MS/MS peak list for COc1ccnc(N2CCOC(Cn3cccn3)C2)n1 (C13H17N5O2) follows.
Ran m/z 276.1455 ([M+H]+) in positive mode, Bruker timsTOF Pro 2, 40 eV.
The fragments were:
S >30%:
109.0413 125.0712 152.0826
M 5-30%:
84.0445 95.0600 107.0630 164.0842 166.0980
